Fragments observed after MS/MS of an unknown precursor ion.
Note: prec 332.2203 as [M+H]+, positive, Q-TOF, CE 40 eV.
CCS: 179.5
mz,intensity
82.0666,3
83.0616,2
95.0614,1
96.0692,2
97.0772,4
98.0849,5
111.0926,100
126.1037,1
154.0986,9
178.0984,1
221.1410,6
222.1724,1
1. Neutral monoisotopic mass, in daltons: 331.2121
2. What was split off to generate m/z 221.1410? C5H9N3
3. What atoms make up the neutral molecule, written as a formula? C16H25N7O
4. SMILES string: CCn1c(C)nnc1CN1CCN(C)C(c2nc(C3CC3)no2)C1
